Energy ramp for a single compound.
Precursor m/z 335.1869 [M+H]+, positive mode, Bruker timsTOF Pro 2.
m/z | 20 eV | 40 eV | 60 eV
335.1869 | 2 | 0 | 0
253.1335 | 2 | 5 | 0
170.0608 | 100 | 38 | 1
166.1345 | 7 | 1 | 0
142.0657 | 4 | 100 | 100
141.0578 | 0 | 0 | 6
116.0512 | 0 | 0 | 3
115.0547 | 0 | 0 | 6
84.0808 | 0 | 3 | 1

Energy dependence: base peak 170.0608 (C11H8NO+) at low CE -> 142.0657 (C10H8N+) at high CE.
Dominant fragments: 170.0608 C11H8NO+; 142.0657 C10H8N+. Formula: C20H22N4O. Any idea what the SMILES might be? Cc1cnn(CC2CCCN2C(=O)Cc2cccc3cccnc23)c1.
